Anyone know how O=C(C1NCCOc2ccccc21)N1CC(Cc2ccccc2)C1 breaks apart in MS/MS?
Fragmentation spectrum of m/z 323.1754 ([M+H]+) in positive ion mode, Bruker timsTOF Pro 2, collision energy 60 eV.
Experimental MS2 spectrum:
-----
77.0388 [7] <C6H5+>
91.0545 [24] <C7H7+>
93.0700 [4] <C7H9+>
103.0546 [14] <C8H7+>
107.0495 [4] <C7H7O+>
116.0622 [2] <C9H8+>
118.0653 [3] <C8H8N+>
119.0495 [2] <C8H7O+>
120.0452 [11] <C7H6NO+>
120.0813 [5] <C8H10N+>
121.0652 [12] <C8H9O+>
131.0496 [22] <C9H7O+>
131.0860 [3] <C10H11+>
133.0526 [6] <C8H7NO+>
146.0607 [5] <C9H8NO+>
148.0761 [100] <C9H10NO+>
-----
Collision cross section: 174.5
